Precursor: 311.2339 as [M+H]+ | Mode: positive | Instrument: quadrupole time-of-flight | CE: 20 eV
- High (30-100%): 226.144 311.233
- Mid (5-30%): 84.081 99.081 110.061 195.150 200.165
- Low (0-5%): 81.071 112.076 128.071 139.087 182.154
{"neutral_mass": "310.2256", "precursor_ion": "C17H31N2O3+", "fragments": "226.144 C12H20NO3+, 195.150 C11H19N2O+, 84.081 C5H10N+", "diagnostic_ions": "84.081 = tetrahydropyridinium (piperidine type)", "formula": "C17H30N2O3", "rdbe": "4", "groups": "urea, piperidine", "smiles": "O=C(NCCC1CC1)N1CCC(OCC2CCCCO2)CC1"}
